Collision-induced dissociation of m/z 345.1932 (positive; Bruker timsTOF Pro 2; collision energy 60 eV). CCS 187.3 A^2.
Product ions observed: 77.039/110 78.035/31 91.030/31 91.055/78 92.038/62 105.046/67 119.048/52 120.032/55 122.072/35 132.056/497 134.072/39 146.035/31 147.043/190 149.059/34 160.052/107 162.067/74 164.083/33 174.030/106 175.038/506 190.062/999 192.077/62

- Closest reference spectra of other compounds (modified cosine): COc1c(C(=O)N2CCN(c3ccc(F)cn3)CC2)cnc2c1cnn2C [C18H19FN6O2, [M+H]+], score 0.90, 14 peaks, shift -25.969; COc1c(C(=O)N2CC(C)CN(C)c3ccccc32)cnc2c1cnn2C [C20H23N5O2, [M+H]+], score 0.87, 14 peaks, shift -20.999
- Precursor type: [M+H]+
- Formula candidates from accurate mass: C9H26FN8O3P (+2.8 ppm), C18H24N4O3 (+3.1 ppm), C15H28N4O3S (-6.6 ppm), C13H24F4N4O2 (+6.9 ppm); 41 CHNOPSFCl formulas within 10 ppm
- Elemental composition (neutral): C18H24N4O3
- what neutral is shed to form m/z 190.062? C9H17NO
- Write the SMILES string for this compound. CCOC1CC2(CCN(C(=O)c3cnc4c(cnn4C)c3OC)C2)C1
